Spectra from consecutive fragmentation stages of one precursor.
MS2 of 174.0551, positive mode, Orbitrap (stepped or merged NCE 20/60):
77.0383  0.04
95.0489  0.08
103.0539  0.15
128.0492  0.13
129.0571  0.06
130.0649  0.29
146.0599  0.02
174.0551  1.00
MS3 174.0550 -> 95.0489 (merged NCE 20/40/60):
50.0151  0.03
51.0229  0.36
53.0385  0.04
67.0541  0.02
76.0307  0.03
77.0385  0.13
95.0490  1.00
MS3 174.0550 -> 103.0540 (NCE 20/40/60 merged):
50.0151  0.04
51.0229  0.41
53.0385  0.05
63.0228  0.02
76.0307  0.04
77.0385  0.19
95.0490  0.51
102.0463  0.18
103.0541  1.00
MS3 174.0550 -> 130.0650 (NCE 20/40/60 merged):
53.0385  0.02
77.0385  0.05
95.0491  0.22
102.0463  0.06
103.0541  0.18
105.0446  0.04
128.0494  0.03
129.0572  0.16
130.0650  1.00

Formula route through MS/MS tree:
C10H8NO2+ -(CO2)-> C9H8N+
adduct: [M+H]+
formula: C10H7NO2
smiles: O=C(O)c1ccc2ncccc2c1
name: Quinoline-6-carboxylic acid
